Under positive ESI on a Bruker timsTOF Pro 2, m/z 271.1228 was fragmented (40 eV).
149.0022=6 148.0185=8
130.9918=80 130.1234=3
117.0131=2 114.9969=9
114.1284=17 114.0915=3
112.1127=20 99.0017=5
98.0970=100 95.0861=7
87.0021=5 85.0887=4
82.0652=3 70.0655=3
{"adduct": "[M+H]+", "formula": "C11H18N4O2S", "fragments": "130.9918 C3H3N2O2S+, 114.9969 C3H3N2OS+, 114.1284 C7H16N+, 112.1127 C7H14N+, 98.0970 C6H12N+", "rdbe": "5", "smiles": "CCCC(C#N)(CCC)NS(=O)(=O)c1c[nH]cn1", "name": "N-(1-cyano-1-propylbutyl)-1H-imidazole-4-sulfonamide"}
